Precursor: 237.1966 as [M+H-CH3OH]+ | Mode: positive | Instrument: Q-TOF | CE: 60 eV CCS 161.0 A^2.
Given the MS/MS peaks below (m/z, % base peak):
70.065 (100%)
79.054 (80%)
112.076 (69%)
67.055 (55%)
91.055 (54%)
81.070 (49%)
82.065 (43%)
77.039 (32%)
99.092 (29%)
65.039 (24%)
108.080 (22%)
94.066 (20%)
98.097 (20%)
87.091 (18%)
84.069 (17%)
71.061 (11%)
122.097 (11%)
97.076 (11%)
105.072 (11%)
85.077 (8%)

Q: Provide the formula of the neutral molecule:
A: C15H28N2O2
Q: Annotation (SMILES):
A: C1CCCCC(CN2CCN(C(C)=O)CC2)(OC)C1
